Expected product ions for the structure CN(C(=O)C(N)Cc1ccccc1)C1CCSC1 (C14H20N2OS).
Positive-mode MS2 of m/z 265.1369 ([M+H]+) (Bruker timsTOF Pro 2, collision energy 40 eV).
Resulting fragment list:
(77.039,0.049)
(87.027,0.315)
(91.053,0.024)
(93.070,0.054)
(103.055,0.286)
(118.068,0.091)
(120.081,1.000)
CCS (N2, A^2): 165.8
